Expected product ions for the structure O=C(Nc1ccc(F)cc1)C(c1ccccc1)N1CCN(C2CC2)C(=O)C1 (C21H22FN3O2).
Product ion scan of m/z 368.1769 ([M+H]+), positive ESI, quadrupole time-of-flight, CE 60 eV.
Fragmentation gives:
[83.0605, 0.033] (C4H7N2+)
[84.0814, 0.047] (C5H10N+)
[91.0548, 0.102]
[95.0299, 0.406] (C6H4F+)
[103.0548, 0.029] (C8H7+)
[105.0705, 0.100]
[111.0924, 0.052] (C6H11N2+)
[122.0411, 1.000] (C7H5FN+)
[123.0363, 0.028]
[132.0821, 0.054]
[150.0358, 0.656] (C8H5FNO+)
[180.0816, 0.064]
[198.0737, 0.062] (C13H9FN+)
[200.0881, 0.659] (C13H11FN+)
[201.1396, 0.058]
[229.1336, 0.037] (C14H17N2O+)
Ion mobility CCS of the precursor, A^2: 194.6
